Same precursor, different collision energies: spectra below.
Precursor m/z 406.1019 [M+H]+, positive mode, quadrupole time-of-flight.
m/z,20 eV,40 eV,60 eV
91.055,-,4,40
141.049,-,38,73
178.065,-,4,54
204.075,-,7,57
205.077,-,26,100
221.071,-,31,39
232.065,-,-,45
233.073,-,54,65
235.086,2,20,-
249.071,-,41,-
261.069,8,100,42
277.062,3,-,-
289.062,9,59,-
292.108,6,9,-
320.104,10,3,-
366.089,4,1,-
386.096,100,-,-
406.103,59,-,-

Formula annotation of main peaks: 386.096 C19H14F2N3O4+, 141.049 C8H7F2+. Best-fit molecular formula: C19H14F3N3O4. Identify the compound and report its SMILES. CN(Cc1cccc(C(F)(F)F)c1)C(=O)c1cc(=O)[nH]c2ccc([N+](=O)[O-])cc12.
